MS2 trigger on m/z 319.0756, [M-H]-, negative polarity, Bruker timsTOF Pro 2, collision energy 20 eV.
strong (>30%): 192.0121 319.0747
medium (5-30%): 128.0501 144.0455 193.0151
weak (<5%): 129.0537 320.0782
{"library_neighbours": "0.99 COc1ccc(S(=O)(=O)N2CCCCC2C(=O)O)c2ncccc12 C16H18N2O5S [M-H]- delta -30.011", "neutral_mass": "320.0831", "candidate_formulas": "C15H16N2O4S (-0.6 ppm), C11H20F3O3PS (+1.8 ppm), C12H18Cl2N4O2 (+6.9 ppm); 80 CHNOPSFCl formulas within 10 ppm", "formula": "C15H16N2O4S", "groups": "carboxylic acid; sulfonamide; benzene ring; pyridine; piperidine", "name": "1-(isoquinoline-8-sulfonyl)piperidine-2-carboxylic acid", "smiles": "O=C(O)C1CCCCN1S(=O)(=O)c1cccc2ccncc12"}
